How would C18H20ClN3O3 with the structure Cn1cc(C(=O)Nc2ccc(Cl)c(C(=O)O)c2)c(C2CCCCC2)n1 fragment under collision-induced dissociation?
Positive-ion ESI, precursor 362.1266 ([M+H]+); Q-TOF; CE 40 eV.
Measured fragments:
83.061 [9%]  95.061 [9%]  109.040 [17%]  123.056 [18%]  133.076 [9%]  163.123 [14%]  165.139 [7%]  171.092 [7%]  173.108 [100%]  189.103 [7%]  191.118 [72%]  262.038 [17%]
